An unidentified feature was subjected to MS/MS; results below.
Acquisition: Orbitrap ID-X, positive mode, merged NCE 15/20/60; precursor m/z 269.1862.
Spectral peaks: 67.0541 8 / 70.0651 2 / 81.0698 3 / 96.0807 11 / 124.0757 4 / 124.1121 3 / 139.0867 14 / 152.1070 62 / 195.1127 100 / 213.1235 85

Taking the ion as [M+H]+, the neutral mass is 269.1862 - 1.0073 = 268.1789 Da.
Of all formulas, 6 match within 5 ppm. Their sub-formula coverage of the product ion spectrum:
C14H24N2O3 +0.9 ppm, 100%
C12H26F2N2S +1.7 ppm, 30%
C7H24N8OS -1.7 ppm, 1%
C11H25FN2O4 -3.4 ppm, 0%
C8H25N6O2P +4.7 ppm, 56%
Best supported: C14H24N2O3, mass error +0.9 ppm, RDBE 4.
Fragment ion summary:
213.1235 C10H17N2O3+, loss of butene (C4H8)
195.1127 C10H15N2O2+, loss of C4H10O
152.1070 C9H14NO+, loss of C5H11NO2
139.0867 C7H11N2O+, loss of C7H14O2
96.0807 C6H10N+, loss of C8H15NO3
Matched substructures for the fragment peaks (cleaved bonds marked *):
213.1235 *OC(=O)N1CCC2(CCCNC2=O)CC1
195.1127 *C(=O)N1CCC2(CCCNC2=O)CC1
152.1070 *CCC1(CC*)CCCNC1=O
The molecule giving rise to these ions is CC(C)(C)OC(=O)N1CCC2(CCCNC2=O)CC1 (C14H24N2O3).
